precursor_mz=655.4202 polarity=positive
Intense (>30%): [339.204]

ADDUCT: [2M+Na]+
NEUTRAL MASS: 316.2151
FORMULA: C19H28N2O2
FRAGMENTS: 339.204 C19H28N2NaO2+
INSTRUMENT: Bruker timsTOF Pro 2
COLLISION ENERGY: 20 eV
CCS: 265.1
